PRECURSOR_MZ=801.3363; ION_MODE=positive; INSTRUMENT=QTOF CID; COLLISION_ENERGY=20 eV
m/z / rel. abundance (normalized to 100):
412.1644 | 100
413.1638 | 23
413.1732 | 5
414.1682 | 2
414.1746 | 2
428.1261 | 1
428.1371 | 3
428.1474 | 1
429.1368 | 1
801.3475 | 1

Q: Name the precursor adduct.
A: [2M+Na]+
Q: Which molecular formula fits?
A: C23H23N3O3
